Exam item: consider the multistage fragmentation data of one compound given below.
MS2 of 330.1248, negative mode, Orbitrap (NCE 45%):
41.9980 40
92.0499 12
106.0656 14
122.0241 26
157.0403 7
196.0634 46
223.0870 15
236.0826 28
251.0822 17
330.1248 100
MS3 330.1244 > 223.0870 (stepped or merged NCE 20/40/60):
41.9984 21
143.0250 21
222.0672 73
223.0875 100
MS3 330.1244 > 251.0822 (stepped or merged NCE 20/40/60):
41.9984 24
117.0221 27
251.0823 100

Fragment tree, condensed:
C20H16N3O2- -(C6H5NO)-> C14H11N2O-
C20H16N3O2- -(C5H5N)-> C15H11N2O2-
Adduct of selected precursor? [M-H]-. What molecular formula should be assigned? C20H17N3O2. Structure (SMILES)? CN(C(=O)c1ccc(NC(=O)c2ccncc2)cc1)c1ccccc1.
